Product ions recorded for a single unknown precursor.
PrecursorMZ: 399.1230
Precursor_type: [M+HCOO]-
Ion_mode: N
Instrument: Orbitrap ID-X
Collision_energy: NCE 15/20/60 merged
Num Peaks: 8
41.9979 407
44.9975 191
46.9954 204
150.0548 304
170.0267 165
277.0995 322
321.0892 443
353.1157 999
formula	C16H22N2O5S
name	methyl N-((4-methoxyphenyl)carbonyl)glycylmethioninate
smiles	COC(=O)C(CCSC)NC(=O)CNC(=O)c1ccc(OC)cc1
